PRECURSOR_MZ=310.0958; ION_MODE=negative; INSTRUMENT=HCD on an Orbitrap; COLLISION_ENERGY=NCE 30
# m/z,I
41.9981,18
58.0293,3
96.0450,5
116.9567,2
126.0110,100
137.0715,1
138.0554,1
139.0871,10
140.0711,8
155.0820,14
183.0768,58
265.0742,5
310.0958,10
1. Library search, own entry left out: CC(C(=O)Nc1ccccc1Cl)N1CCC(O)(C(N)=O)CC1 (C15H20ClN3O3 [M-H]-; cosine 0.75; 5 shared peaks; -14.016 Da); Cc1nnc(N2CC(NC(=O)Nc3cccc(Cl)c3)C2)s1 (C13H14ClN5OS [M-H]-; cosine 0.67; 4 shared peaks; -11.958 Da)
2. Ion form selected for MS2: [M-H]-
3. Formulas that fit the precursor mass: C12H20ClF2N3S (-1.2 ppm), C14H18ClN3O3 (-1.9 ppm), C9H18ClF4N3O2 (+2.3 ppm); 20 CHNOPSFCl formulas within 5 ppm
4. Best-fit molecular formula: C14H18ClN3O3
5. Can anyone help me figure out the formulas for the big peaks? 265.0742 C13H14ClN2O2-, 183.0768 C8H11N2O3-, 155.0820 C7H11N2O2-, 140.0711 C7H10NO2-, 139.0871 C7H11N2O-, 126.0110 C6H5ClN-, 96.0450 C5H6NO-, 41.9981 CNO-
6. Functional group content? amide, alcohol, tertiary amine, benzene ring, piperidine, aryl chloride
7. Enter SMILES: NC(=O)C1(O)CCCN(CC(=O)Nc2ccccc2Cl)C1
